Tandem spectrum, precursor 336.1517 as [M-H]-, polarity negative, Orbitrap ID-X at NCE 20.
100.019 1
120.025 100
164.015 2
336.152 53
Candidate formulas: C20H20FN3O (-0.2 ppm), C23H19N3 (+3.2 ppm), C15H20F5N3 (+3.7 ppm), C15H29ClNO3P (+4.8 ppm); 20 CHNOPSFCl formulas within 5 ppm. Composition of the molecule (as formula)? C20H20FN3O. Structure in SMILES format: CC1CCCCN1c1ccc(NC(=O)c2ccc(C#N)cc2F)cc1. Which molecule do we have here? 4-cyano-2-fluoro-N-[4-(2-methylpiperidin-1-yl)phenyl]benzamide.
